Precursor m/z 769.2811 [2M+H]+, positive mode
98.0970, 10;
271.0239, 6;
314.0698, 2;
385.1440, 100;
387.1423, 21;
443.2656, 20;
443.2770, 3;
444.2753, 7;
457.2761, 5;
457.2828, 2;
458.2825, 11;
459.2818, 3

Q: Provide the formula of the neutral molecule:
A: C20H21ClN4O2
Q: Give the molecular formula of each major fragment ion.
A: 98.0970 C6H12N+
Q: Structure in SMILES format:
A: CC1CC(N)CCN1C(=O)c1cc(-c2ccco2)n(-c2ccc(Cl)cc2)n1
Q: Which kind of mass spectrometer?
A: Bruker timsTOF Pro 2
Q: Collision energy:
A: stepped 20/40/60 eV
Q: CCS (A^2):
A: 272.2
